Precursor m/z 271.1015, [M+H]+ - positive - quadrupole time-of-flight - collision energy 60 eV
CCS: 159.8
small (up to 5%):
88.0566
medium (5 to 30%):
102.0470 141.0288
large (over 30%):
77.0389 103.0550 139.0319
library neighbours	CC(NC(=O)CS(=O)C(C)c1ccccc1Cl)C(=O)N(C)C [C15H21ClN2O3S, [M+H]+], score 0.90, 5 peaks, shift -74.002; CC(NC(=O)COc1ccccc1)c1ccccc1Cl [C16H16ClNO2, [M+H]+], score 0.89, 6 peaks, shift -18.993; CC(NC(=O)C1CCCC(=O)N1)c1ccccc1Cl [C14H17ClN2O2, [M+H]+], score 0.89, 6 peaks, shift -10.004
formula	C13H16ClFN2O
diagnostic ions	77.0389 = phenyl
smiles	Cc1ccc(CN2CC(F)CC2C(N)=O)cc1Cl
name	(2S,4R)-1-[(3-chloro-4-methylphenyl)methyl]-4-fluoropyrrolidine-2-carboxamide
